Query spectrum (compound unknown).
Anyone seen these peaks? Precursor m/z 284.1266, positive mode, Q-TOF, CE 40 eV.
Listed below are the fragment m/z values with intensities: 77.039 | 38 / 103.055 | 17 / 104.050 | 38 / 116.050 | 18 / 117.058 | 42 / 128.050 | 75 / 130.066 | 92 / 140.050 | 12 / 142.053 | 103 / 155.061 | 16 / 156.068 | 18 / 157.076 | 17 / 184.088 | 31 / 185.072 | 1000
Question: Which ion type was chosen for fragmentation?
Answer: [M+H]+
Question: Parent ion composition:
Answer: C13H14N7O+
Question: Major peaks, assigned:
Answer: 185.072 C11H9N2O+, 142.053 C9H6N2+, 128.050 C9H6N+
Question: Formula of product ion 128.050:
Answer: C9H6N+
Question: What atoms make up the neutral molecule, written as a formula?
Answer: C13H13N7O
Question: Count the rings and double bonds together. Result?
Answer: 11
Question: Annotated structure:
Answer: Cc1cn(-c2ccccc2)nc1C(=O)NCc1nnn[nH]1
